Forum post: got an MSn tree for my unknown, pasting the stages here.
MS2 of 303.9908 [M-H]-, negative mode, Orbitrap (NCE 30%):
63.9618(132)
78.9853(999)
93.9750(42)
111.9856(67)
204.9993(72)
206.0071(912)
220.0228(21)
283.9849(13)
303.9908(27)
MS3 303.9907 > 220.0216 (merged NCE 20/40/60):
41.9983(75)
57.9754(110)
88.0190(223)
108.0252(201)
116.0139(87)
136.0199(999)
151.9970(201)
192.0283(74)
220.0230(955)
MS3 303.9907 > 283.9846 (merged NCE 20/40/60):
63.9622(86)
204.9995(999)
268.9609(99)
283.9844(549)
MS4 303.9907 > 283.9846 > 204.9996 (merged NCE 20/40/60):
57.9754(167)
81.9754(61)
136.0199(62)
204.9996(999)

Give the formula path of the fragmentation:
C11H8F2NO3S2- -(FH)-> C11H7FNO3S2- -(CH3O2S)-> C10H4FNOS-
Formula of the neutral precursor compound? C11H9F2NO3S2
Best-matching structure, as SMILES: CS(=O)(=O)Nc1sccc1Oc1ccc(F)cc1F
